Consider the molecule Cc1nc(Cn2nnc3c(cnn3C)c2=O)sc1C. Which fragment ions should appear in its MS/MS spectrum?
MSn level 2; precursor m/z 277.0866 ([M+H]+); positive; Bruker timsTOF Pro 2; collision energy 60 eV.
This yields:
STRONG [> 30 %]: 70.996	86.019	109.040. MEDIUM [5–30 %]: 81.046	82.029	85.011	114.038 [C5H8NS+]	126.038 [C6H8NS+]. WEAK [≤ 5 %]: 150.038	151.046.
Collision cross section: 160.4
